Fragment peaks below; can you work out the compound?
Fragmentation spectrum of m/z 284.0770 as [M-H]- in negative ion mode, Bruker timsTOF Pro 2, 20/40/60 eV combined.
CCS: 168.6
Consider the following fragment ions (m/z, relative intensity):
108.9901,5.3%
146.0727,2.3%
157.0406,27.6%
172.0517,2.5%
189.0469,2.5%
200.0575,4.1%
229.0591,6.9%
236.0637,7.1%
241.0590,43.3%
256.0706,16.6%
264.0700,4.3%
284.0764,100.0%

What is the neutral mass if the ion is [M-H]-? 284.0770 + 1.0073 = 285.0843 Da.
Formula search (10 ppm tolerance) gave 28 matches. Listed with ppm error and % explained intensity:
C7H16ClN5O5 +1.0 ppm, 79%
C11H10F3N5O +1.9 ppm, 98%
C8H11F4N5O2 -2.1 ppm, 89%
C10H21Cl2N3S +3.3 ppm, 63%
C8H12ClN9O -3.7 ppm, 63%
Formula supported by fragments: C11H10F3N5O, +1.9 ppm, RDBE 8.
Top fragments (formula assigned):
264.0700 C11H8F2N5O-, loss of hydrogen fluoride (FH)
200.0575 C9H6N5O-, loss of C2H3F3
108.9901 C3F3O-, loss of C8H9N5
Explained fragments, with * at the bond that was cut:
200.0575 *C(=O)Nc1ccc(Cc2nnn[nH]2)cc1
108.9901 *C(=O)CC(F)(F)F
Identified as 3,3,3-trifluoro-N-{4-[(1H-1,2,3,4-tetrazol-5-yl)methyl]phenyl}propanamide (C11H10F3N5O); SMILES: O=C(CC(F)(F)F)Nc1ccc(Cc2nnn[nH]2)cc1
